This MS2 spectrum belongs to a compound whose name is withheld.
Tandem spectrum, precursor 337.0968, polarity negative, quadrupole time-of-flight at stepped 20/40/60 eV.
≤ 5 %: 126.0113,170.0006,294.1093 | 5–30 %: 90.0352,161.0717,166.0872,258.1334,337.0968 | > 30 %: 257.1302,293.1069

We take [M-H]-, so the intact neutral weighs 337.0968 + 1.0073 = 338.1041 Da.
Accurate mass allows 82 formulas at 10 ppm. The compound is C16H19ClN2O4 (+2.2 ppm, 8 rings plus double bonds).
Interpretation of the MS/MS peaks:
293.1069 C15H18ClN2O2-, loss of carbon dioxide (CO2)
257.1302 C15H17N2O2-, loss of CHClO2
166.0872 C9H12NO2-, loss of C7H6ClNO2
161.0717 C9H9N2O-, loss of C7H9ClO3
90.0352 C6H4N-, loss of C10H14ClNO4
Observed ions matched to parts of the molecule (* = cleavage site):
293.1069 *c1cc(NC(=O)C(C)NC(=O)C2CCCC2)ccc1Cl
257.1302 *c1ccc(NC(=O)C(C)NC(=O)C2CCCC2)cc1*
166.0872 *C(=O)C(C)NC(=O)C1CCCC1
Record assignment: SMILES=CC(NC(=O)C1CCCC1)C(=O)Nc1ccc(Cl)c(C(=O)O)c1; formula=C16H19ClN2O4
